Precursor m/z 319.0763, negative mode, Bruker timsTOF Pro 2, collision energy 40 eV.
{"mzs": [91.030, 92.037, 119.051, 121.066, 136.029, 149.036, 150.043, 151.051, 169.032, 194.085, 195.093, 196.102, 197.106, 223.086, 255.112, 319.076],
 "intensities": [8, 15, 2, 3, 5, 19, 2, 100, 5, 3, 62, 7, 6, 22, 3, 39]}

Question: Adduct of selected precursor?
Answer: [M-H]-
Question: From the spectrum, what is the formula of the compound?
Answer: C15H16N2O4S
Question: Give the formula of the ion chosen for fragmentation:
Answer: C15H15N2O4S-
Question: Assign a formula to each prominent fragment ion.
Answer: 169.032 C8H9O2S-, 151.051 C7H7N2O2-, 149.036 C7H5N2O2-, 136.029 C6H4N2O2-, 91.030 C5H3N2-
Question: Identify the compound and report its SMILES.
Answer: COC(=O)c1ccnc(NS(=O)(=O)c2ccc(C)c(C)c2)c1
